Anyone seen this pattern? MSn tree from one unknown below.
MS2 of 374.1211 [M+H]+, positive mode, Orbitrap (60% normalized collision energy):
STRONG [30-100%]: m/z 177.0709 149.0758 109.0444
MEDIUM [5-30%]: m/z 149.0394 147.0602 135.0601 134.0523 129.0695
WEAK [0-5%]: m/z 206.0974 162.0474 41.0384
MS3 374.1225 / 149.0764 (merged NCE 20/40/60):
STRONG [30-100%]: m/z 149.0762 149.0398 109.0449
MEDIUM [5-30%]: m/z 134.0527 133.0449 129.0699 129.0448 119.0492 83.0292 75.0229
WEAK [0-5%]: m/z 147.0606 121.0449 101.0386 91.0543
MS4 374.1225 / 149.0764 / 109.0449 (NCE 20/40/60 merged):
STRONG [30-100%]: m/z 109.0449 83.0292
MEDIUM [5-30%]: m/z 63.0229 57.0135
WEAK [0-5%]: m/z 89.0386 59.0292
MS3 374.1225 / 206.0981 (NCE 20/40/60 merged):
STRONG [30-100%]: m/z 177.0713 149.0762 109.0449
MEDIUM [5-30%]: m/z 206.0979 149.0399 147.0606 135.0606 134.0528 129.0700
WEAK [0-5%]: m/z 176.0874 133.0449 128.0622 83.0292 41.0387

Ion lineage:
C20H21FNO3S+, minus C10H11NO3S gives C10H10F+, minus C3H4 gives C7H6F+
C20H21FNO3S+, minus C8H8O2S gives C12H13FNO+
{"formula": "C20H20FNO3S", "class": "Organoheterocyclic compounds > Thienopyridines", "smiles": "CC(=O)Oc1cc2c(s1)CCN(C(C(=O)C1CC1)c1ccccc1F)C2", "name": "Prasugrel"}
